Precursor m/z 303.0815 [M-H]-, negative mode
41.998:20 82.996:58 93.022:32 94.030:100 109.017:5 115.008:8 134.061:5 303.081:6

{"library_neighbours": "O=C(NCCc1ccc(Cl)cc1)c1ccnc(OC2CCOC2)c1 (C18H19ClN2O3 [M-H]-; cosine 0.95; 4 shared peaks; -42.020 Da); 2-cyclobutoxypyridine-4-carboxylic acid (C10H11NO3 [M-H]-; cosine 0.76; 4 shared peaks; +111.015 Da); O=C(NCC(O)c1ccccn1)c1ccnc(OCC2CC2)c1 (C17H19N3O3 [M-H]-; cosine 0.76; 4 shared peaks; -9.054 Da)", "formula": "C15H16N2O3S", "groups": "amide; pyridine; thiophene", "smiles": "c1cc(C(=O)NCc2cccs2)cc(OC2CCOC2)n1", "instrument": "Orbitrap ID-X", "collision_energy": "NCE 45"}
